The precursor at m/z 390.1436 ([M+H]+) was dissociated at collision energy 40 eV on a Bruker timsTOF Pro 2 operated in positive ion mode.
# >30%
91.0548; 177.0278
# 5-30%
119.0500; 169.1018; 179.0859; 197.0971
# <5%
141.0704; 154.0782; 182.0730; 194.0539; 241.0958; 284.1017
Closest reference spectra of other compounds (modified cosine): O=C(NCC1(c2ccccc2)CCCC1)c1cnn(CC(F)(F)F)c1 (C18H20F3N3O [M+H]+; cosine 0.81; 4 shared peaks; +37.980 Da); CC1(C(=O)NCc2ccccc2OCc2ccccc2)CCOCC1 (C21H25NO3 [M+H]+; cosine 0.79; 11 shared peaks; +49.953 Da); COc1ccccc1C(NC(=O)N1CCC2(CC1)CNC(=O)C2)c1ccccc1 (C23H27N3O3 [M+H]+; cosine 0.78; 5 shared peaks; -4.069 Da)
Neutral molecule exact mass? 389.1351
Candidate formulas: C18H23F3NO3P (-1.1 ppm), C14H29ClNO7P (-1.8 ppm), C13H27NO10S (+1.9 ppm), C20H18F3N3O2 (+3.1 ppm), C14H30Cl2N3O3P (-9.9 ppm); 117 CHNOPSFCl formulas within 10 ppm
Elemental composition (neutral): C20H18F3N3O2
Which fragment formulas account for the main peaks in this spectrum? 194.0539 C6H7F3N3O+; 179.0859 C14H11+; 177.0278 C6H4F3N2O+
Which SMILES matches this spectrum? O=C(NCc1ccccc1OCc1ccccc1)c1cnn(CC(F)(F)F)c1
